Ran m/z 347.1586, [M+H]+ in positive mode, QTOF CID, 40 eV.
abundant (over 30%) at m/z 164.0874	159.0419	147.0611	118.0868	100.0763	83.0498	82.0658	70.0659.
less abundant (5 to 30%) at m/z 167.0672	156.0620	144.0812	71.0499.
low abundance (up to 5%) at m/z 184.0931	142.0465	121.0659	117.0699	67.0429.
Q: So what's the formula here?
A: C16H21F3N2O3
Q: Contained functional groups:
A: alcohol; urea; benzene ring; trifluoromethyl
Q: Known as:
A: 3-[(3-hydroxyoxolan-3-yl)methyl]-1-{1-[2-(trifluoromethyl)phenyl]propan-2-yl}urea
Q: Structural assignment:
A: CC(Cc1ccccc1C(F)(F)F)NC(=O)NCC1(O)CCOC1
